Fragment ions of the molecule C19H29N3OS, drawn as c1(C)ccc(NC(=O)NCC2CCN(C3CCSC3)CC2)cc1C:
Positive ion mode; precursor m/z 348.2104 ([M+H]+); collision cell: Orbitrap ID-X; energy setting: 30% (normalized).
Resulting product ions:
'348.210' '0.39' = C19H30N3OS+; '227.121' '1.00' = C11H19N2OS+; '201.142' '0.04' = C10H21N2S+; '184.115' '0.15' = C10H18NS+; '141.102' '0.08' = C7H13N2O+; '122.096' '0.03' = C8H12N+; '87.026' '0.29' = C4H7S+
